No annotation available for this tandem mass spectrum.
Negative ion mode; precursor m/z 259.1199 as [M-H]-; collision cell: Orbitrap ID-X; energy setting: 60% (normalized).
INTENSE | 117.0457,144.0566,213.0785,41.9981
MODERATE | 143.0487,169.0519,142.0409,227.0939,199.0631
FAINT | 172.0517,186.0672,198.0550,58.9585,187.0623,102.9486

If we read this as [M-H]-, the neutral should be 259.1199 + 1.0073 = 260.1272 Da.
Exam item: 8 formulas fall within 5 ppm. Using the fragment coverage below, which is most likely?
C13H16N4O2 -0.6 ppm, 85%
C13H24OS2 +1.2 ppm, 1%
C8H17ClN8 +2.7 ppm, 16%
C8H16F4N4O +4.4 ppm, 27%
C10H17FN4O3 -5.0 ppm, 13%
The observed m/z 227.0939 matches C12H11N4O-, which is contained in C13H16N4O2 and absent from C8H16F4N4O.
Top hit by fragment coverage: C13H16N4O2 [-0.6 ppm, RDBE 8]
Main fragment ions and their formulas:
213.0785 C11H9N4O-, loss of C2H6O
169.0519 C9H5N4-, loss of C4H10O2
144.0566 C8H6N3-, loss of C5H9NO2
143.0487 C8H5N3-, loss of C5H10NO2
41.9981 CNO-, loss of C12H15N3O; cyanate
Structure: O=C(NC(CC)CO)c1ccc2c(N)ncnc2c1 (C13H16N4O2).
